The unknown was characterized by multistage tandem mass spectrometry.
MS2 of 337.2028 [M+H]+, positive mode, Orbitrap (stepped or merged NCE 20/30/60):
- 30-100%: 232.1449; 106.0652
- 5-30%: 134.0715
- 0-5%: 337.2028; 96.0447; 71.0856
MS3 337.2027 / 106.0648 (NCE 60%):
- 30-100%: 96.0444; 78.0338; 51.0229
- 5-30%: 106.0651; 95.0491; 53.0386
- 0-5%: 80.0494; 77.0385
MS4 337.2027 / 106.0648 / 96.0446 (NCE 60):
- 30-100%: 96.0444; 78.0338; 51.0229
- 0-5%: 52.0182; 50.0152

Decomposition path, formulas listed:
C20H25N4O+, minus C13H17N3O gives C7H8N+
Q: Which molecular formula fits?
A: C20H24N4O
Q: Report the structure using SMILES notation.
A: CCC(CC)C(=O)Nc1nc2ccccc2n1CCc1ccccn1
